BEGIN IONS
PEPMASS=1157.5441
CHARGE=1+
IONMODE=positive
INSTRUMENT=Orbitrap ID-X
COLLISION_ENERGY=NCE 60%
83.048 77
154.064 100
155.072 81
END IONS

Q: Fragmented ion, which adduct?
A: [M+NH4]+
Q: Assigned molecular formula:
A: C20H14I6N2O6
Q: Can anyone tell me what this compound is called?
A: Iodipamide
Q: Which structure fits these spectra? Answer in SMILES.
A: O=C(CCCCC(=O)Nc1c(I)cc(I)c(C(=O)O)c1I)Nc1c(I)cc(I)c(C(=O)O)c1I
